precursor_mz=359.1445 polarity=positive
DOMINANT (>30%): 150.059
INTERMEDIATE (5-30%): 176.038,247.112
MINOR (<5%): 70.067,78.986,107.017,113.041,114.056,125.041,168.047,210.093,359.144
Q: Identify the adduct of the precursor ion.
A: [M+H]+
Q: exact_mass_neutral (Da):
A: 358.1363
Q: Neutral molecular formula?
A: C16H23FN2O4S
Q: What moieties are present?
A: sulfone, urea, benzene ring, aryl fluoride
Q: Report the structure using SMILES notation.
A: CCC(CNC(=O)N1CCS(=O)(=O)CC1C)Oc1cccc(F)c1
Q: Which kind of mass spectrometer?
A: Bruker timsTOF Pro 2
Q: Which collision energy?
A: 20/40/60 eV combined
Q: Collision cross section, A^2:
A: 184.2
